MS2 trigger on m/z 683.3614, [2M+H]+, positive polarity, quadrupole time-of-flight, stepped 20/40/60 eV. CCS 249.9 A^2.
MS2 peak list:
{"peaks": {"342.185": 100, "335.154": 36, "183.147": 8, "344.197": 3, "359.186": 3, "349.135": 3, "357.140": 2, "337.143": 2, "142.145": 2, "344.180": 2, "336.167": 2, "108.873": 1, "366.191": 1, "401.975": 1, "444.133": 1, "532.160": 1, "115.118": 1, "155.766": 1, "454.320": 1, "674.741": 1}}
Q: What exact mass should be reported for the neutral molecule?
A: 341.1773
Q: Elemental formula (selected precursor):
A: C32H55N6O6S2+
Q: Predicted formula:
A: C16H27N3O3S
Q: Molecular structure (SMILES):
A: CC1CN(C)CCN1CCOc1ccc(S(=O)(=O)N(C)C)cc1
